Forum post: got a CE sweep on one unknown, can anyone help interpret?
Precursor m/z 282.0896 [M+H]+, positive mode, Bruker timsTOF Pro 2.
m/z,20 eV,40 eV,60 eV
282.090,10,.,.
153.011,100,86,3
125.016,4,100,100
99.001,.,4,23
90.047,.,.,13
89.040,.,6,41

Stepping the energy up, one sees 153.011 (C8H6ClO+) lose its lead to 125.016 (C7H6Cl+).
Fragment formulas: 153.011 C8H6ClO+; 125.016 C7H6Cl+; 90.047 C7H6+; 89.040 C7H5+
Identify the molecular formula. C14H16ClNO3
Molecular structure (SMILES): Cc1c(Cl)cccc1C(=O)N(CC(=O)O)CC1CC1
